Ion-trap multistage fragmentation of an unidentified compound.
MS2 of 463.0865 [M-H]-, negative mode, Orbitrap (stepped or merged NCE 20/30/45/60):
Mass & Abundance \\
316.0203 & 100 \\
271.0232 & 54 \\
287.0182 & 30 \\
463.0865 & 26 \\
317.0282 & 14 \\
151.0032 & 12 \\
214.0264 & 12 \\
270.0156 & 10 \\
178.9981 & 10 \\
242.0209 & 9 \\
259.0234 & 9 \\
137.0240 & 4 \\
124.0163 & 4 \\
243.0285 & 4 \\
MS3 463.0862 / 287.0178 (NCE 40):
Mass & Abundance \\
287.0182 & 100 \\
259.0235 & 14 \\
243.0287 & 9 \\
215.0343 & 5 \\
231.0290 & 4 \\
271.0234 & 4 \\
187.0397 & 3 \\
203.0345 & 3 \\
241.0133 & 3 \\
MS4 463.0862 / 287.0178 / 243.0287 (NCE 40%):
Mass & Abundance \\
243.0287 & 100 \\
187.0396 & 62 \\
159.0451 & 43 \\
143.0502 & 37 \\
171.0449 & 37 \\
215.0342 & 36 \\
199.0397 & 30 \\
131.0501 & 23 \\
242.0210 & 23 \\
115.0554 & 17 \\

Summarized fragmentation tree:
C21H19O12-, minus C7H12O5 gives C14H7O7-, minus CO2 gives C13H7O5-
FORMULA: C21H20O12
CLASS: Flavonoids / Flavonoid glycosides
SMILES: CC1OC(Oc2c(-c3cc(O)c(O)c(O)c3)oc3cc(O)cc(O)c3c2=O)C(O)C(O)C1O
NAME: Myricitrin
